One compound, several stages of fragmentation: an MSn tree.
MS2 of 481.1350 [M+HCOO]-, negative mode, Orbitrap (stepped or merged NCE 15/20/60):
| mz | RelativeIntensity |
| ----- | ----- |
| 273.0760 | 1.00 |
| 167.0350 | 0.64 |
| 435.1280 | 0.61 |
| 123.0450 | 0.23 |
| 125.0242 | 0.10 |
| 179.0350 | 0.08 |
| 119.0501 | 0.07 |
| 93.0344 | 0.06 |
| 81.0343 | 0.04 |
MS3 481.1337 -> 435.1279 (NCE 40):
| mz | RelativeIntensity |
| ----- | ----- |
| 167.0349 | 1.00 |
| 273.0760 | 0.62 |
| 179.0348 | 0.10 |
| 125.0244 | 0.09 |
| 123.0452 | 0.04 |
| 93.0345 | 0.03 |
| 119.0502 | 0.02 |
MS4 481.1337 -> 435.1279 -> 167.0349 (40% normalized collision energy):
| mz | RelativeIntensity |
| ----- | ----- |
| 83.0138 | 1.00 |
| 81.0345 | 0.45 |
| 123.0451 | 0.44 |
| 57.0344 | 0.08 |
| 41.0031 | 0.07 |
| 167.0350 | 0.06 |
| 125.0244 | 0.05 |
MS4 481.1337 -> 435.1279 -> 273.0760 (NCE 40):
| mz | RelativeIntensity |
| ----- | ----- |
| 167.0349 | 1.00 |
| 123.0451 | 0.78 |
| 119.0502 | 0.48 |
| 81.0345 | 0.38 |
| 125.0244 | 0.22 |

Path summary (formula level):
C22H25O12- -(CH2O2)-> C21H23O10- -(C13H16O6)-> C8H7O4-
C22H25O12- -(CH2O2)-> C21H23O10- -(C6H10O5)-> C15H13O5-
1. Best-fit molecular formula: C21H24O10
2. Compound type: Phenylpropanoids and polyketides > Flavonoids > Flavonoid glycosides
3. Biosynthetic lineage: Shikimates and Phenylpropanoids > Flavonoids
4. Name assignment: Phlorizin
5. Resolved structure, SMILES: O=C(CCc1ccc(O)cc1)c1c(O)cc(O)cc1OC1OC(CO)C(O)C(O)C1O
